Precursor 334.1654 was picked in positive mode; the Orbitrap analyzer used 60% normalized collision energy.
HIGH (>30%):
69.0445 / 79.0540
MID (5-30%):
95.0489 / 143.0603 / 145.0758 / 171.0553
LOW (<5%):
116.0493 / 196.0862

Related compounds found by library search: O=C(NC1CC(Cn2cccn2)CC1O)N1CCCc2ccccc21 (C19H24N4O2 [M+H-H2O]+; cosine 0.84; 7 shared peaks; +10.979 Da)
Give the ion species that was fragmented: [M+H-H2O]+
Monoisotopic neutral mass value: 351.1695
Formulas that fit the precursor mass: C14H21F4N5O (+1.3 ppm), C19H21N5O2 (-2.4 ppm), C11H23ClFN9O (-3.2 ppm), C17H20F3N5 (+4.6 ppm); 19 CHNOPSFCl formulas within 5 ppm
Formula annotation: C19H21N5O2
Which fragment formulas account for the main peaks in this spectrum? 143.0603 C9H7N2+; 79.0540 C6H7+; 69.0445 C3H5N2+
Contained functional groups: amide, alcohol, benzene ring, pyrazole
Give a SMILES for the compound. O=C(NC1CC(Cn2cccn2)CC1O)c1cccc(-c2ccn[nH]2)c1
